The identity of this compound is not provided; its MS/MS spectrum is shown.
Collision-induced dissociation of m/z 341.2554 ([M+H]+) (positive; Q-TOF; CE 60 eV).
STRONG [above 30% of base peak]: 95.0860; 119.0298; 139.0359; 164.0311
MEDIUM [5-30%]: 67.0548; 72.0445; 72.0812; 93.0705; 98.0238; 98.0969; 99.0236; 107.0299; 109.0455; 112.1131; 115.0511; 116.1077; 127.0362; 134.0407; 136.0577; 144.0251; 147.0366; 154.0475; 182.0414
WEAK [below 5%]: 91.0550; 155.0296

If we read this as [M+H]+, the neutral should be 341.2554 - 1.0073 = 340.2481 Da.
My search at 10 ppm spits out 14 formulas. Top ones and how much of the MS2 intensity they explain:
C10H32N10OS 0.0 ppm, 17%
C17H32N4O3 +2.0 ppm, 41%
C15H34F2N4S +2.6 ppm, 40%
C12H33ClN8O +4.5 ppm, 19%
C11H33N8O2P +5.0 ppm, 19%
Result: C17H32N4O3 (+2.0 ppm, RDBE 4). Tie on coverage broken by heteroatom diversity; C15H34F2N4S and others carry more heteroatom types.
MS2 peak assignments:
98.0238 C4H4NO2+, loss of C13H29N3O
72.0812 C4H10N+, loss of C13H23N3O3
72.0445 C3H6NO+, loss of C14H27N3O2
67.0548 C5H7+, loss of C12H26N4O3
Substructure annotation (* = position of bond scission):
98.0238 *C(=O)CCNC(*)=O
67.0548 *CCCCC*
Correct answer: CC1(C)CN(C2(CNC(=O)CCNC(N)=O)CCCCC2)CCO1 with formula C17H32N4O3
